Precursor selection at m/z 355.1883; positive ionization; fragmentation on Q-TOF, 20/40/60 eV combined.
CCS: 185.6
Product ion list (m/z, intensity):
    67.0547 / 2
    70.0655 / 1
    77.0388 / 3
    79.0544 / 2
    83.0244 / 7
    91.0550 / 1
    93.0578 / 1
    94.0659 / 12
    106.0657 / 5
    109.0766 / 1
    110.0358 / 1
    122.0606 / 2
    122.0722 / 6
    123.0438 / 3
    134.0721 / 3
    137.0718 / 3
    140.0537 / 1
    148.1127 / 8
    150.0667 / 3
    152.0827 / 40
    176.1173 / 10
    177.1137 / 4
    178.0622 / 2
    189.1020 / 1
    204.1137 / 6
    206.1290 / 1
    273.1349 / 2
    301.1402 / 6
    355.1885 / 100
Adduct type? [M+H]+
Composition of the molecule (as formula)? C18H22N6O2
Annotated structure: CCCc1nc(-c2noc(C3CCc4nnn(C5CCC5)c4C3)n2)co1
What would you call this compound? 1-cyclobutyl-6-[3-(2-propyl-1,3-oxazol-4-yl)-1,2,4-oxadiazol-5-yl]-4,5,6,7-tetrahydro-1H-1,2,3-benzotriazole
